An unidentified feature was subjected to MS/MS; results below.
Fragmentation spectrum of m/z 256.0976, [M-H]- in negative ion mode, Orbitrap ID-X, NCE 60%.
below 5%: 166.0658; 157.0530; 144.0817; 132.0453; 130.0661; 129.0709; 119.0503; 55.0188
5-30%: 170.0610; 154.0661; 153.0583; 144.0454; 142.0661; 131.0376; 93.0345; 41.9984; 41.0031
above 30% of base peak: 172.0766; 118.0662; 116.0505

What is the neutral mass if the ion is [M-H]-? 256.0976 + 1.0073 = 257.1049 Da.
Entry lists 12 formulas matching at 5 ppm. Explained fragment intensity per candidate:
C15H15NO3 -1.2 ppm, 100%
C6H17FN5O3P -1.7 ppm, 94%
C7H17ClFN5O2 -2.4 ppm, 79%
C9H16N5O2P +2.8 ppm, 98%
C8H12FN7O2 +4.8 ppm, 100%
Rather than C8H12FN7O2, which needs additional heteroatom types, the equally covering C15H15NO3 is selected (-1.2 ppm, RDBE 9).
Major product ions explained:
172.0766 C11H10NO-, loss of C4H4O2
154.0661 C11H8N-, loss of C4H6O3
153.0583 C11H7N-, loss of C4H7O3
144.0454 C9H6NO-, loss of C6H8O2
142.0661 C10H8N-, loss of C5H6O3
118.0662 C8H8N-, loss of C7H6O3
116.0505 C8H6N-, loss of C7H8O3
41.9984 CNO-, loss of C14H14O2; cyanate
41.0031 C2HO-, loss of C13H13NO2
Output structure O=C(O)C1CN(C(=O)C2CC23CC3)c2ccccc21, formula C15H15NO3.
